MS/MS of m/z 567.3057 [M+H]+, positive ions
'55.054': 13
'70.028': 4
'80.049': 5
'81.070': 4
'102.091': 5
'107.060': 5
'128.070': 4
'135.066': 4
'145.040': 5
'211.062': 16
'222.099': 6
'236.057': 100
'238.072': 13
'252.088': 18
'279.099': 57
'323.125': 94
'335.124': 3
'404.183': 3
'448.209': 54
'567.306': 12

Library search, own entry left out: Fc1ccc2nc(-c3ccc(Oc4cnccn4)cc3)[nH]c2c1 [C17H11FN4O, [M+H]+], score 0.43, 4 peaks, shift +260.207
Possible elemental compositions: C38H40F2O2 (-2.1 ppm), C33H46N2O2S2 (-2.9 ppm), C28H38N8O5 (+3.4 ppm), C31H47ClO7 (-4.6 ppm), C24H42F3N6O4P (+4.8 ppm); 160 CHNOPSFCl formulas within 5 ppm
What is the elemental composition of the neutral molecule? C28H38N8O5
Identify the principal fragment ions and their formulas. 448.209 C23H26N7O3+, 323.125 C16H15N6O2+, 211.062 C11H7N4O+
Ring/double-bond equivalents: 14
Structure, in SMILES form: CC1CN(C(=O)Nc2ccc(-c3nc(N4CCOCC4)c4cnn(CCCCCCC(=O)NO)c4n3)cc2)CCO1
State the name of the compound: HDACs/mTOR Inhibitor 1
Which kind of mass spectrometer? Orbitrap ID-X, MSn scans merged into one pseudo-MS2
Collision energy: stepped or merged NCE 20/40/45/60
